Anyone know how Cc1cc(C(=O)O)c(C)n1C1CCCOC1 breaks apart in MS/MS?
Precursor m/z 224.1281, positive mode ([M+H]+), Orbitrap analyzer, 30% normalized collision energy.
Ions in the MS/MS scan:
96.0805 100
180.1384 87
67.0539 68
85.0645 39
57.0696 36
43.0177 29
108.0805 23
162.1277 10
224.1284 9
140.0704 8
134.0962 6
110.0961 6
71.0488 5
41.0384 5
55.0540 5
122.0597 4
57.0332 3
206.1177 3
130.0861 3
